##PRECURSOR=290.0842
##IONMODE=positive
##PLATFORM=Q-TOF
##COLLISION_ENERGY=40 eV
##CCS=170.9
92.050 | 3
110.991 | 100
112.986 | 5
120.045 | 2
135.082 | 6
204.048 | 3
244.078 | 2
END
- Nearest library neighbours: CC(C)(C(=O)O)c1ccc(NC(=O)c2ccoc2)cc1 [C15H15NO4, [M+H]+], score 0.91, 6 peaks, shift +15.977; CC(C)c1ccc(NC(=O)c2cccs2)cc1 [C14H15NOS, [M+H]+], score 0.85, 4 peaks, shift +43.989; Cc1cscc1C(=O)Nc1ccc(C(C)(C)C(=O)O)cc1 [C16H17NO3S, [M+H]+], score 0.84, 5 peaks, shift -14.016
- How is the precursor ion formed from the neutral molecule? [M+H]+
- Neutral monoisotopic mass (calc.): 289.0773
- Formula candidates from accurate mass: C15H15NO3S (-1.2 ppm), C10H15F4NO2S (+3.3 ppm), C13H12FN5S (-9.8 ppm); 39 CHNOPSFCl formulas within 10 ppm
- Candidate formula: C15H15NO3S
- Identify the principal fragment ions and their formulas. 110.991 C5H3OS+; 92.050 C6H6N+
- Which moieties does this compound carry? carboxylic acid, amide, benzene ring, thiophene
- Structure, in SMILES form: CC(C)(C(=O)O)c1ccc(NC(=O)c2cccs2)cc1
- What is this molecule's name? 2-methyl-2-[4-(thiophene-2-amido)phenyl]propanoic acid
